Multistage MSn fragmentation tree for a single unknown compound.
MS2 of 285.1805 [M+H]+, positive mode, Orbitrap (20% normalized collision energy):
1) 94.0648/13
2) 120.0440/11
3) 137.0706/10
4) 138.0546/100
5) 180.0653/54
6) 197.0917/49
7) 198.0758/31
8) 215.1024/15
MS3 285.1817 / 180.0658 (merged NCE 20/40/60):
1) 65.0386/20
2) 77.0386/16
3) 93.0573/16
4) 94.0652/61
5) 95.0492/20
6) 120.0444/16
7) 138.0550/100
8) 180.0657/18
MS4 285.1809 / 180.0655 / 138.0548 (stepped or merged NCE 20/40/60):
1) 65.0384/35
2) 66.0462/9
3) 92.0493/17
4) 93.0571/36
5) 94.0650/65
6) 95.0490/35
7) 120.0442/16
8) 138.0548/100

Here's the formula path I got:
C14H25N2O4+, minus C5H15NO gives C9H10NO3+, minus C2H2O gives C7H8NO2+
Write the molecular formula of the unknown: C14H24N2O4. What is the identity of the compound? Oseltamivir acid. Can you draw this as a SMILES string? CCC(CC)OC1C=C(C(=O)O)CC(N)C1NC(C)=O.
